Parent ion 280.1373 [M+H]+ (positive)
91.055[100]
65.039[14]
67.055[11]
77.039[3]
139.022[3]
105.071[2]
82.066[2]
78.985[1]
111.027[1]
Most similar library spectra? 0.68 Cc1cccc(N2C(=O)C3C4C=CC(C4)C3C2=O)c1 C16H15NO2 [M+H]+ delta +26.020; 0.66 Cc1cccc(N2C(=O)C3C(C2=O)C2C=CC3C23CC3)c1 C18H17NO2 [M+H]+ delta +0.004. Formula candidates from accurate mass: C12H22FNO3S (-1.5 ppm), C13H15F2N5 (+1.7 ppm), C15H21NO2S (+2.6 ppm), C7H17F4N5O2 (-6.5 ppm); 13 CHNOPSFCl formulas within 10 ppm. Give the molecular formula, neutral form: C15H21NO2S. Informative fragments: 77.039 = phenyl. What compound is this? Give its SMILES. Cc1ccc(S(=O)(=O)CC(C)NC2CC=CC2)cc1. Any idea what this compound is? N-[1-(4-methylbenzenesulfonyl)propan-2-yl]cyclopent-3-en-1-amine. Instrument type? Bruker timsTOF Pro 2. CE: 60 eV. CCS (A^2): 164.9.
